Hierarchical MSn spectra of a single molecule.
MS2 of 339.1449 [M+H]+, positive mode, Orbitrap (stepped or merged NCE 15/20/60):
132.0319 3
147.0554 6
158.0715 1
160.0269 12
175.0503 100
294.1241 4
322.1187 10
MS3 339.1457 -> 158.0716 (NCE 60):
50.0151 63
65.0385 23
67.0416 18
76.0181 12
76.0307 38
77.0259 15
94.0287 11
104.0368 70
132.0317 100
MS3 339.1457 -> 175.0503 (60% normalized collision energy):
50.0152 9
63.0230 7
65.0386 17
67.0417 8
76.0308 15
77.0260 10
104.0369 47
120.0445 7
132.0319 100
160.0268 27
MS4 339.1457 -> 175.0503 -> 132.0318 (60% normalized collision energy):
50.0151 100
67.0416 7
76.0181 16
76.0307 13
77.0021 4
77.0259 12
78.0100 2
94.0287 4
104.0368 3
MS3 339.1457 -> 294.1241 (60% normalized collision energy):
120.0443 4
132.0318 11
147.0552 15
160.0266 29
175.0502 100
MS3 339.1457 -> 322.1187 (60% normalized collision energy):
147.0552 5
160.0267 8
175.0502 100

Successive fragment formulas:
C18H19N4O3+ -(C9H11NO3)-> C9H8N3+
C18H19N4O3+ -(C9H12N2O)-> C9H7N2O2+ -(C2H3O)-> C7H4N2O+
C18H19N4O3+ -(CH3NO)-> C17H16N3O2+
C18H19N4O3+ -(H3N)-> C18H16N3O3+
Formula	C18H18N4O3
Smiles	COc1ccn2ncc(C(=O)NC(Cc3ccccc3)C(N)=O)c2c1
